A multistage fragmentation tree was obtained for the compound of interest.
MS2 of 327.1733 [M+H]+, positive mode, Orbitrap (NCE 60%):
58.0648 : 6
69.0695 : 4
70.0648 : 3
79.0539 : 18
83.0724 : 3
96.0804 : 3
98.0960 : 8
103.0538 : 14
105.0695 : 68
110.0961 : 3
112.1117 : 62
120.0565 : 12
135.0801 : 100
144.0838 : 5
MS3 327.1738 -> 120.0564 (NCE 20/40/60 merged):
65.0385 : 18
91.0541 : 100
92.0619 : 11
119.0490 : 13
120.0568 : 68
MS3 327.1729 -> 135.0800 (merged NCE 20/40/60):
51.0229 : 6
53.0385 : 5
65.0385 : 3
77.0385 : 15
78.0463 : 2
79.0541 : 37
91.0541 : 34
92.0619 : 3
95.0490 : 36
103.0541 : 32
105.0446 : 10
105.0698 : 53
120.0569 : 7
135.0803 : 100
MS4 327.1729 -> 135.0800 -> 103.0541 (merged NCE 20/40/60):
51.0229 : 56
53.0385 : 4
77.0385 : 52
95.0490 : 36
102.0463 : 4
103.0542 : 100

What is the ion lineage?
C16H27N2O3S+ -(C8H19N2O2S)-> C8H8O+
C16H27N2O3S+ -(C7H16N2O2S)-> C9H11O+ -(CH4O)-> C8H7+
formula	C16H26N2O3S
smiles	COc1ccc(CCS(=O)(=O)NCC2CCN(C)CC2)cc1
